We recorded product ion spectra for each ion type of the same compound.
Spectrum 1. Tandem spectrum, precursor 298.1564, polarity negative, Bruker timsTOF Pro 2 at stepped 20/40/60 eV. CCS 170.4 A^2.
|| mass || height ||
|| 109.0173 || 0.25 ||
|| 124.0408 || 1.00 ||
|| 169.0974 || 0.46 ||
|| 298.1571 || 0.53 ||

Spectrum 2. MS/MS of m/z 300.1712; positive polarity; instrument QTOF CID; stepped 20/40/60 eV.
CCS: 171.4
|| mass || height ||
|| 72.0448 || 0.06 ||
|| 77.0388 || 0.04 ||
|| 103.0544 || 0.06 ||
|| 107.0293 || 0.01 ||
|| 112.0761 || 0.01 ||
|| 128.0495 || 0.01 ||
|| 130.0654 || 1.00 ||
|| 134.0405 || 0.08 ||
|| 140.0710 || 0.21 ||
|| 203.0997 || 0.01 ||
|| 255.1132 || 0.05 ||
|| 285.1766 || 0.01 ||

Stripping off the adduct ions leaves 299.1637 from 298.1564 as [M-H]-; 299.1639 from 300.1712 as [M+H]+.
FORMULA	C17H21N3O2
FRAGMENTS	from the [M+H]+ precursor, 255.1132 C15H15N2O2+, 140.0710 C7H10NO2+, 130.0654 C9H8N+, 77.0388 C6H5+, 72.0448 C3H6NO+
NAME	(1S,2R)-N1-[(1H-indol-4-yl)methyl]-N1,N2,N2-trimethylcyclopropane-1,2-dicarboxamide
SMILES	CN(C)C(=O)C1CC1C(=O)N(C)Cc1cccc2[nH]ccc12
